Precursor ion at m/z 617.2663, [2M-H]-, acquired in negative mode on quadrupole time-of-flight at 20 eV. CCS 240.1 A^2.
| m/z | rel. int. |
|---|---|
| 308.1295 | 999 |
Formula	C19H19NO3
